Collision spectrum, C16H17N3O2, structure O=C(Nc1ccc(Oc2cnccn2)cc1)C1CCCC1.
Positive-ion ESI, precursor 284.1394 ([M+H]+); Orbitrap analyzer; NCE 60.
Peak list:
• 41.0385	3
• 65.0382	3
• 69.0695	100
• 92.0491	12
• 93.0569	42
• 124.0870	10
• 160.0863	3
• 188.0815	2
